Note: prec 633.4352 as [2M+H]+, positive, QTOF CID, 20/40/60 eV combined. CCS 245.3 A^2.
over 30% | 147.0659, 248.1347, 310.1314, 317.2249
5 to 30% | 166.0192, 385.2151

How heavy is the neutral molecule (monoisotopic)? 316.2151
Parent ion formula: C38H57N4O4+
Which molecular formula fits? C19H28N2O2
Unsaturation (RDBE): 7
Please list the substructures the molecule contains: amide; secondary amine; benzene ring; morpholine
Structure, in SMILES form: O=C(NCCc1ccc(C2CCCCC2)cc1)C1COCCN1
Putative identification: (3R)-N-[2-(4-cyclohexylphenyl)ethyl]morpholine-3-carboxamide
